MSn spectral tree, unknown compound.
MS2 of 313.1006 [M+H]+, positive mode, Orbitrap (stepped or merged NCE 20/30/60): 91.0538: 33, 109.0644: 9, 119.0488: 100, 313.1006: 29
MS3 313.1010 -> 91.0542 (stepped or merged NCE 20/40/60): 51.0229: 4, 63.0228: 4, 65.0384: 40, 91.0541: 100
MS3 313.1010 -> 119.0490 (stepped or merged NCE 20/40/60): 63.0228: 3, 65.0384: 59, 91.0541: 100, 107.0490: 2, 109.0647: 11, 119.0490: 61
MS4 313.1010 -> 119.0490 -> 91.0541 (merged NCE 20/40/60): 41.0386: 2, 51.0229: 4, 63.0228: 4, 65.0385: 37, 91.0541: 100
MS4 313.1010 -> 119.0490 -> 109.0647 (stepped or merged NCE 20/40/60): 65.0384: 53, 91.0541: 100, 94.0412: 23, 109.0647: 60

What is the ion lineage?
C17H17N2O2S+ -(C10H10N2O2S)-> C7H7+
C17H17N2O2S+ -(C9H10N2OS)-> C8H7O+ -(CO)-> C7H7+
Molecular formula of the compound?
C17H16N2O2S
Structure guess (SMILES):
CCOc1ccc2nc(NC(=O)c3ccccc3C)sc2c1
